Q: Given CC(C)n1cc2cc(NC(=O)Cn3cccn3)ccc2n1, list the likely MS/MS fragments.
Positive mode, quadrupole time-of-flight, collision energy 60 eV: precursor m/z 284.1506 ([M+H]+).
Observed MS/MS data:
81.045 (100, C4H5N2+), 90.034 (8), 91.042 (13), 92.050 (25), 105.045 (17), 117.045 (11, C7H5N2+), 118.053 (94, C7H6N2+), 132.057 (12, C7H6N3+), 133.040 (7), 133.064 (9), 146.072 (43, C8H8N3+), 160.052 (17, C8H6N3O+)
CCS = 172.1
